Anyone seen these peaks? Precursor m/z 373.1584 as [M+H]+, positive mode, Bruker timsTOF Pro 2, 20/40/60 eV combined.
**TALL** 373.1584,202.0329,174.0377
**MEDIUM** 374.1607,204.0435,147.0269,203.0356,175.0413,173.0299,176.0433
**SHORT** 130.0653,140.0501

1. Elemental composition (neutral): C20H24N2O3S
2. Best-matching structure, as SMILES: Cc1nc(-c2ccsc2)ccc1C(=O)N1CCOC2(CCOCC2)CC1
